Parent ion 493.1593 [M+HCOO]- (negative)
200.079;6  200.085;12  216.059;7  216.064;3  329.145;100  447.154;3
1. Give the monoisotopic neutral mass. 448.1603
2. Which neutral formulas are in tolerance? C21H28N4O3S2 (+1.8 ppm), C16H34FN2O5PS2 (-4.4 ppm), C21H21ClN10 (-6.3 ppm), C26H28N2OS2 (-7.2 ppm), C14H31F2N6O2PS2 (-10.0 ppm); 242 CHNOPSFCl formulas within 10 ppm
3. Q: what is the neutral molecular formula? C21H28N4O3S2
4. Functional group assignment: amide; sulfone; thioether; benzene ring
5. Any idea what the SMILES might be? c1ccc(-n2nc(SCC(=O)N(CC(C)C)C3CCS(=O)(=O)C3)nc2C2CC2)cc1
6. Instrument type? Bruker timsTOF Pro 2
7. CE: 20 eV
8. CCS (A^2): 213.1
